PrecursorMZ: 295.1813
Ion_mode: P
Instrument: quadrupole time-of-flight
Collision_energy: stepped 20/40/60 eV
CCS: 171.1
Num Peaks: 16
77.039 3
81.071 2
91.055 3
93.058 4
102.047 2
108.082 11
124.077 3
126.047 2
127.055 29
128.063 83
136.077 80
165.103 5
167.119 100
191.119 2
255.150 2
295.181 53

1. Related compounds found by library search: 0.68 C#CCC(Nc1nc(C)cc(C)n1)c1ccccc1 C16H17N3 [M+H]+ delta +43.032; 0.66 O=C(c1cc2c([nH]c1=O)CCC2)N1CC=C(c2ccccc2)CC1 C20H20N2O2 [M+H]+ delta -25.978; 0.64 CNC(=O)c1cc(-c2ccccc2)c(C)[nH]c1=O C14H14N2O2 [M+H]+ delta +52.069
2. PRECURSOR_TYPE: [M+H]+
3. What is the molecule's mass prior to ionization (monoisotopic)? 294.1732
4. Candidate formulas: C19H22N2O (+2.8 ppm), C17H27O2P (-2.9 ppm), C9H20F2N8O (+4.1 ppm), C14H28FO3P (-6.8 ppm), C14H22F4N2 (+7.2 ppm); 14 CHNOPSFCl formulas within 10 ppm
5. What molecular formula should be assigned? C19H22N2O
6. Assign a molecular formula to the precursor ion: C19H23N2O+
7. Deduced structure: C#CCC(NCc1ncc(C)c(OC)c1C)c1ccccc1
